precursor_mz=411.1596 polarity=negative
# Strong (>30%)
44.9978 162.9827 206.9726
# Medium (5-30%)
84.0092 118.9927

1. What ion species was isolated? [M+Cl]-
2. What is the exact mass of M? 376.1899
3. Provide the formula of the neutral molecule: C22H24N4O2
4. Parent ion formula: C22H24ClN4O2-
5. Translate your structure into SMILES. N#Cc1ccc(OC2CCN(C(=O)NC(c3ccccc3)C3CCC3)C2)nc1
6. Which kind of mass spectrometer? Orbitrap ID-X
7. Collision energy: merged NCE 15/20/60
